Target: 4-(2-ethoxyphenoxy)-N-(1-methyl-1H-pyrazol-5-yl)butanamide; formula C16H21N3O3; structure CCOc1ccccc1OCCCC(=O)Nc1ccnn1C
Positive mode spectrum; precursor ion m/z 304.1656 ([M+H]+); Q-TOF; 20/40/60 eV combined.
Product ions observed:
BEGIN PEAKS
[69.034, 3] (C4H5O+)
[71.049, 2] (C4H7O+)
[81.045, 6] (C4H5N2+)
[83.048, 6] (C5H7O+)
[96.056, 13] (C4H6N3+)
[98.072, 84] (C4H8N3+)
[124.051, 16] (C5H6N3O+)
[166.098, 100] (C8H12N3O+)
[179.071, 3] (C10H11O3+)
[189.092, 2] (C12H13O2+)
[207.102, 7] (C12H15O3+)
[304.166, 17] (C16H22N3O3+)
END PEAKS
CCS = 168.8
